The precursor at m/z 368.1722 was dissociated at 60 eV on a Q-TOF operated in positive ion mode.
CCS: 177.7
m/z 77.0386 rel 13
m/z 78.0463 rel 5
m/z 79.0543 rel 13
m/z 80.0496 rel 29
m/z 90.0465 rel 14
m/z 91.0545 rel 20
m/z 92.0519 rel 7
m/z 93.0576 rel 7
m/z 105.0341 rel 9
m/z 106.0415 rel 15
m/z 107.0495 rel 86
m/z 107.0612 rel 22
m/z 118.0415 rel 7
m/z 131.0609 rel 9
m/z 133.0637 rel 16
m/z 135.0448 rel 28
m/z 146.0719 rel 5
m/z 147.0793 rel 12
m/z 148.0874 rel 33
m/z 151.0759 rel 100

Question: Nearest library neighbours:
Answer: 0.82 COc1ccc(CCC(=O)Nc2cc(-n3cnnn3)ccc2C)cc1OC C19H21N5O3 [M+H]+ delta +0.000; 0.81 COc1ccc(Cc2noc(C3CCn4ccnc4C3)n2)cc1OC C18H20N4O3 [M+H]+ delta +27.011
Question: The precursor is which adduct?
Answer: [M+H]+
Question: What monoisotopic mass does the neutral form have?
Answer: 367.1644
Question: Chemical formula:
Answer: C19H21N5O3
Question: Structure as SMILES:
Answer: COc1ccc(CCC(=O)Nc2cccc(-n3nnnc3C)c2)cc1OC
